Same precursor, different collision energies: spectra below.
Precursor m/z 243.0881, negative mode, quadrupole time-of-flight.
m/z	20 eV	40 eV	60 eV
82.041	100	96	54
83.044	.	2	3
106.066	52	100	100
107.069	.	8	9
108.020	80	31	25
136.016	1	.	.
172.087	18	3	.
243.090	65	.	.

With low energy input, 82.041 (C3H4N3-) is the prominent product ion; with high energy input, 106.066 (C7H8N-) is.
1. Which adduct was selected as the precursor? [M-H]-
2. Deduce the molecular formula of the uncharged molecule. C12H12N4O2
3. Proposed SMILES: Cc1cccc(NC(=O)C(=O)Nc2cc[nH]n2)c1
